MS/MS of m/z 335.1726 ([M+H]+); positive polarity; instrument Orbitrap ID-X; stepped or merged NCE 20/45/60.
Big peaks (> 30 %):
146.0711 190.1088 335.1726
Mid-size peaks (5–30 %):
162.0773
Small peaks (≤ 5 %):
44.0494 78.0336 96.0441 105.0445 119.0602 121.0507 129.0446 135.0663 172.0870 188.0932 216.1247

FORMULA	C17H18N8
SMILES	C(#N)c1cccnc1N1CCN(c2ncnc3c2ncn3CC)CC1
